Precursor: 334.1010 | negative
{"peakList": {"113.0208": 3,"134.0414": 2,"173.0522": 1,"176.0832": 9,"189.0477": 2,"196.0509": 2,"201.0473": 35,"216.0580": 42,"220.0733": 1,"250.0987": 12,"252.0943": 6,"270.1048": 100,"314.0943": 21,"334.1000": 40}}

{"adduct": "[M-H]-", "formula": "C16H15F2N3O3", "fragments": "314.0943 C16H13FN3O3-; 270.1048 C15H13FN3O-; 250.0987 C15H12N3O-; 216.0580 C11H7FN3O-; 176.0832 C9H10N3O-", "neutral_losses": "FH (hydrogen fluoride) to 314.0943", "rdbe": "10", "smiles": "O=C(O)c1cn[nH]c1C1CCCCN1C(=O)c1cccc(F)c1F", "instrument": "Bruker timsTOF Pro 2", "collision_energy": "20 eV", "ccs": "169.2"}
